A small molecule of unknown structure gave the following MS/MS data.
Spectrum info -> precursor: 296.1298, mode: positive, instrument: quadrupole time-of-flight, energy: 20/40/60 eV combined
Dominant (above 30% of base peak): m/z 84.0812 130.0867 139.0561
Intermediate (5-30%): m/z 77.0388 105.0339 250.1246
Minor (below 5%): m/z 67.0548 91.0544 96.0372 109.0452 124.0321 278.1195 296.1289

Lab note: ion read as [M+H]+, so M = 296.1298 - 1.0073 = 295.1225 Da.
Mass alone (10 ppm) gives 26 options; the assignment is C15H18FNO4, error +1.8 ppm, RDBE 7.
The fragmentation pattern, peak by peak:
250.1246 C14H17FNO2+, loss of formic acid (or H2O + CO) (CH2O2)
139.0561 C8H8FO+, loss of C7H11NO3
130.0867 C6H12NO2+, loss of C9H7FO2
84.0812 C5H10N+, loss of C10H9FO4
77.0388 C6H5+, loss of C9H14FNO4; phenyl
Thus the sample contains 1-[2-(3-fluoro-4-methoxyphenyl)acetamido]cyclopentane-1-carboxylic acid (C15H18FNO4), drawn as c1cc(CC(=O)NC2(C(=O)O)CCCC2)cc(F)c1OC.
